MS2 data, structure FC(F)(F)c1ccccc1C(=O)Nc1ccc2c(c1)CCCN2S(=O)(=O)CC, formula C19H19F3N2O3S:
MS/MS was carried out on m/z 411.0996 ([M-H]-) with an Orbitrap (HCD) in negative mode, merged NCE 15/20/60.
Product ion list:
| m/z | rel. int. |
|---|---|
| 93.001 | 100 |
| 63.962 | 59 |
| 317.090 | 19 |
| 411.099 | 8 |
| 145.026 | 8 |
| 64.970 | 4 |
